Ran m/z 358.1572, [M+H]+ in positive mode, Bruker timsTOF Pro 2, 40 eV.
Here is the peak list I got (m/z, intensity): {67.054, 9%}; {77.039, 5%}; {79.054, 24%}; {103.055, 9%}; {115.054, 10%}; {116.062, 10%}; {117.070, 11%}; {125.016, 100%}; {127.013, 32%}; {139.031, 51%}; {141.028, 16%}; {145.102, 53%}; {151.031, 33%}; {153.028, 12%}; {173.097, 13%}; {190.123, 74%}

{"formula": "C21H24ClNO2", "name": "N-[1-(4-chlorophenyl)-3-hydroxypropyl]pentacyclo[5.4.0.0^{2,6}.0^{3,10}.0^{5,9}]undecane-8-carboxamide", "smiles": "O=C(NC(CCO)c1ccc(Cl)cc1)C1C2C3CC4C5C3CC2C5C41"}
